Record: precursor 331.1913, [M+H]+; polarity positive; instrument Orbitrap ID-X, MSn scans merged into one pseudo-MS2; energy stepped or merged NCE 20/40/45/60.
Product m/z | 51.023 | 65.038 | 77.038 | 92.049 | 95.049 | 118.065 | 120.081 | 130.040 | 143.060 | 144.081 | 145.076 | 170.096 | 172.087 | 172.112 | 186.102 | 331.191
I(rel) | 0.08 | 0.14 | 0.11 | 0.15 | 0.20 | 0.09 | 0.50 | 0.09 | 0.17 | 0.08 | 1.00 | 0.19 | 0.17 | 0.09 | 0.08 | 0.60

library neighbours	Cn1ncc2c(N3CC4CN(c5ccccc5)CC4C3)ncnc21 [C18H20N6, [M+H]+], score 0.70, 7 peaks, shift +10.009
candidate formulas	C13H26N6O2S (+0.7 ppm), C21H22N4 (-1.3 ppm), C11H28FN4O4P (+2.4 ppm), C14H28F2O6 (-4.2 ppm); 17 CHNOPSFCl formulas within 5 ppm
formula	C21H22N4
diagnostic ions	77.038 = phenyl
groups	aniline nitrogen; benzene ring; pyrrolidine
smiles	Cc1nc2ccccc2nc1N1CC2CN(c3ccccc3)CC2C1
